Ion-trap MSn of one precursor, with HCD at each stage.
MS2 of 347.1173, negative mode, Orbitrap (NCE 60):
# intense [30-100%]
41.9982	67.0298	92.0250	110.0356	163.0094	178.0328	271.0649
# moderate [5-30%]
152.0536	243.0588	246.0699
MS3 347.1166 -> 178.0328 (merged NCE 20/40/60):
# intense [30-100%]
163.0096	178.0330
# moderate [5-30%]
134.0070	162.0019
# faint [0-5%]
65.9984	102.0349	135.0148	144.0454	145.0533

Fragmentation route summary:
C16H19N4O3S- -(C7H11N3O2)-> C9H8NOS-
Question: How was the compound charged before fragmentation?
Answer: [M-H]-
Question: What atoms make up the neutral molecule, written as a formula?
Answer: C16H20N4O3S
Question: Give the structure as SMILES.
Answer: CC1(C)Cc2c(sc(NC(=O)c3ccn[nH]3)c2C(N)=O)C(C)(C)O1
